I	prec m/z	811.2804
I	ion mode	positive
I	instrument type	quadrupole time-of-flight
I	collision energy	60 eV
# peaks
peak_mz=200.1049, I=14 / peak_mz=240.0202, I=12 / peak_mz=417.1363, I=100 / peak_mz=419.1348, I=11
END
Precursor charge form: [2M+Na]+. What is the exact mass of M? 394.1463. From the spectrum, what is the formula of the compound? C21H22N4O2S. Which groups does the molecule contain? methoxy, urea, benzene ring, pyrrolidine. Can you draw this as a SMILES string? COc1ccccc1C1CCCN1C(=O)NCc1nnc(-c2ccccc2)s1.
